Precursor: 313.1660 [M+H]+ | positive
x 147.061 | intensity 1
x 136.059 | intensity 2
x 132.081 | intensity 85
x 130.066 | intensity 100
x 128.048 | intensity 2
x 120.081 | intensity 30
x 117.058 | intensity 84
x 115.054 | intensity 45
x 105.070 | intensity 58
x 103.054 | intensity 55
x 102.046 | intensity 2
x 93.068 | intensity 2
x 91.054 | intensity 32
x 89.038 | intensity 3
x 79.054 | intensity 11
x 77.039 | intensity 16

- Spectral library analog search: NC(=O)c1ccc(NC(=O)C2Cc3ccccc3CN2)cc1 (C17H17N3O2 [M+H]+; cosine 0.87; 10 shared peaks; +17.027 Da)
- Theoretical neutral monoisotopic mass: 312.1586
- Which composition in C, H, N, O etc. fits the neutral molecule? C17H20N4O2
- Parent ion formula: C17H21N4O2+
- Main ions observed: 132.081 C9H10N+, 130.066 C9H8N+, 117.058 C8H7N+
- Substructure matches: lactam; tertiary amine; benzene ring; piperazine
- 2D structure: O=C1CN(Cc2noc(C3CCC3)n2)C(c2ccccc2)CN1
- Which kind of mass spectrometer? Bruker timsTOF Pro 2
- Energy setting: 60 eV
- Collision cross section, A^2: 177.0
